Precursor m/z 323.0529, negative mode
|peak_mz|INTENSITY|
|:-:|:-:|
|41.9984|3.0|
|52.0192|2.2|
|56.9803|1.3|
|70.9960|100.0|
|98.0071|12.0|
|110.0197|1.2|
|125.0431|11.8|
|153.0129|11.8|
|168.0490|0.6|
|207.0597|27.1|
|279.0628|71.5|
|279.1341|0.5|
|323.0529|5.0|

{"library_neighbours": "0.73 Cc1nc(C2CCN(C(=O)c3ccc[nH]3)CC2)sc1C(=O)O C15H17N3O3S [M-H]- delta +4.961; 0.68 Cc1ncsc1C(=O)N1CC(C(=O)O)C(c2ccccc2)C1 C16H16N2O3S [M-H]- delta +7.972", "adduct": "[M-H]-", "formula": "C14H16N2O3S2", "fragments": "279.0628 C13H15N2OS2-; 153.0129 C6H5N2OS-; 125.0431 C7H9S-; 98.0071 C4H4NS-", "neutral_losses": "CO2 (carbon dioxide) to 279.0628", "diagnostic_ions": "41.9984 = cyanate", "smiles": "CCc1sc(C(=O)NCc2nc(C)c(C(=O)O)s2)cc1C", "instrument": "Orbitrap ID-X, MSn scans merged into one pseudo-MS2", "collision_energy": "stepped or merged NCE 15/20/40/60"}
